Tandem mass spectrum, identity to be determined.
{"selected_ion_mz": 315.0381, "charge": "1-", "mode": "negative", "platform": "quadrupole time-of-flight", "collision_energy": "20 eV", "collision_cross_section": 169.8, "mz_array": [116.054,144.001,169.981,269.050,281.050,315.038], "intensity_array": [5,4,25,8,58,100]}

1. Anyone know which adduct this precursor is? [M-H]-
2. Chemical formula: C13H14ClFN2O2S
3. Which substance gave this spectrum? N'-(2-chloro-4-fluorophenyl)-N-methyl-N-(thiolan-3-yl)ethanediamide
4. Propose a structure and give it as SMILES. CN(C(=O)C(=O)Nc1ccc(F)cc1Cl)C1CCSC1
